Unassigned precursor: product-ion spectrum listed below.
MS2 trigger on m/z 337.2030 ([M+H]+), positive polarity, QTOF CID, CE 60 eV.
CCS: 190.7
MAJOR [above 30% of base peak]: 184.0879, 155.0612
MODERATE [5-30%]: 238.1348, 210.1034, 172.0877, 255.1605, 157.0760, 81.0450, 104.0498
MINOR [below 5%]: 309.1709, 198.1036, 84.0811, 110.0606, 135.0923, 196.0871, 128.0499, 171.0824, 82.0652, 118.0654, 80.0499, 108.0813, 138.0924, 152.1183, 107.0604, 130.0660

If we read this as [M+H]+, the neutral should be 337.2030 - 1.0073 = 336.1957 Da.
How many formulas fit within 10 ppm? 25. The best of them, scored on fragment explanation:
C20H24N4O +2.1 ppm, 99%
C18H29N2O2P -2.8 ppm, 58%
C10H22F2N10O +3.3 ppm, 74%
C10H25FN10S -3.3 ppm, 54%
C13H21FN10 +6.7 ppm, 91%
Unlike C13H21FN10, C20H24N4O can explain m/z 138.0924, namely as C8H12NO+.
Best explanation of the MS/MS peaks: C20H24N4O (+2.1 ppm, RDBE 11).
What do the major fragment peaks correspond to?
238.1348 C15H16N3+, loss of C5H9NO
210.1034 C13H12N3+, loss of C7H13NO
184.0879 C11H10N3+, loss of C9H15NO
172.0877 C10H10N3+, loss of C10H15NO
155.0612 C10H7N2+, loss of C10H18N2O
Product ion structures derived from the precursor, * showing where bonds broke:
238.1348 *C1CCN(c2ccnc(-c3ccccc3)n2)CC1
172.0877 *N(*)c1ccnc(-c2ccccc2)n1
155.0612 *c1ccnc(-c2ccccc2)n1
Identified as O=C(NC1CCN(c2ccnc(-c3ccccc3)n2)CC1)C1CCC1 (molecular formula C20H24N4O).
